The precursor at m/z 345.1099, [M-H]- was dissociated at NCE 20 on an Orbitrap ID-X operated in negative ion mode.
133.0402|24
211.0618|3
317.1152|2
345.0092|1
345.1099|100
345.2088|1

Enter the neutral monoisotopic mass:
346.1178
Possible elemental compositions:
C15H18ClF3N4 (-0.1 ppm), C10H24ClN4O5P (-0.3 ppm), C18H14N6O2 (-1.9 ppm), C14H25ClF2O3S (-2.7 ppm), C20H23ClOS (+3.9 ppm); 42 CHNOPSFCl formulas within 5 ppm
Which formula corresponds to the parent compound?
C18H14N6O2
Give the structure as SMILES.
O=C(Nc1ccc(Nc2ncccn2)cc1)c1cn[nH]c1-c1ccco1
